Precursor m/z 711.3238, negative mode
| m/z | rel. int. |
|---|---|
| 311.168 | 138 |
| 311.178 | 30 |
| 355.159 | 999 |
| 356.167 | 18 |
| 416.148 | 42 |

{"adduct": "[2M-H]-", "formula": "C16H22F2N4O3", "fragments": "355.159 C16H21F2N4O3-", "instrument": "Bruker timsTOF Pro 2", "collision_energy": "20 eV", "ccs": "258.2"}
